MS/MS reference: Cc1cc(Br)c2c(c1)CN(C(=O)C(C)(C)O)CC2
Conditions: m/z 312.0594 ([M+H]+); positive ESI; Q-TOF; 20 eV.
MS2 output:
# m/z Height assignment
224.0074 100 C10H11BrN+
266.0546 30 C13H17BrN+
294.0496 19 C14H17BrNO+
312.0602 33 C14H19BrNO2+
Ion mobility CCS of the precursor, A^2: 164.0
